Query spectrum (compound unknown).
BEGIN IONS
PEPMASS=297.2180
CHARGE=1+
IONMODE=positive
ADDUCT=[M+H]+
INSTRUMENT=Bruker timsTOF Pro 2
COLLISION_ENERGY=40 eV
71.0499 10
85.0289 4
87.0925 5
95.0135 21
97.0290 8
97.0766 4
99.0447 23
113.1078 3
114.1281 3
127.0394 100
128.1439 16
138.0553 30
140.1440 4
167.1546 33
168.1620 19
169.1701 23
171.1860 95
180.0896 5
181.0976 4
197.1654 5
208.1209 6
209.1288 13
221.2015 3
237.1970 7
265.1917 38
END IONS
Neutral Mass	296.2100
Precursor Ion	C16H29N2O3+
Fragments	265.1917 C15H25N2O2+; 171.1860 C10H23N2+; 167.1546 C10H19N2+; 138.0553 C7H8NO2+; 127.0394 C6H7O3+
Neutral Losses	CH4O (methanol) to 265.1917
Formula	C16H28N2O3
Smiles	COC(=O)C1CC1C(=O)N1CCN(CCC(C)(C)C)CC1
